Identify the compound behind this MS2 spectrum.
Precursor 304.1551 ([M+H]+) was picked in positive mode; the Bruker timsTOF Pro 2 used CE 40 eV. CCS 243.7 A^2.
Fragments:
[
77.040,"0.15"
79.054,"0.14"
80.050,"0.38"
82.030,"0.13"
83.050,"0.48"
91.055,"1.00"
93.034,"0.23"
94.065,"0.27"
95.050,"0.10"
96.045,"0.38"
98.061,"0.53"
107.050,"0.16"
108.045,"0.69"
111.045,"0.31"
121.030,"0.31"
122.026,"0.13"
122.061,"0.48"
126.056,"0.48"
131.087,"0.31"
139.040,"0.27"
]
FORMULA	C17H21NO4
NAME	(1R,2S,3R)-5-(3-methyl-2-phenylazetidine-1-carbonyl)cyclohex-4-ene-1,2,3-triol
SMILES	CC1CN(C(=O)C2=CC(O)C(O)C(O)C2)C1c1ccccc1
